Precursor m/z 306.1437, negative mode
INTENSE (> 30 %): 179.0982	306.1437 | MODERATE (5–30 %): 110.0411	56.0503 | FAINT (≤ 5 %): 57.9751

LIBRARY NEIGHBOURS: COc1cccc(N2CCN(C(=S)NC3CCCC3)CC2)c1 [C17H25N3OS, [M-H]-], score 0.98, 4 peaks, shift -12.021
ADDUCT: [M-H]-
CANDIDATE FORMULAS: C15H24ClF2NO (-1.5 ppm), C16H22FN3S (-2.8 ppm), C8H21ClF3N7 (+3.5 ppm), C9H22N7O3P (-3.9 ppm); 12 CHNOPSFCl formulas within 5 ppm
FORMULA: C16H22FN3S
FRAGMENTS: 179.0982 C10H12FN2-; 110.0411 C6H5FN-; 56.0503 C3H6N-
SMILES: Fc1ccc(N2CCN(C(=S)NC3CCCC3)CC2)cc1
INSTRUMENT: Orbitrap ID-X, MSn scans merged into one pseudo-MS2
COLLISION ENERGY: merged NCE 20/30/40/60
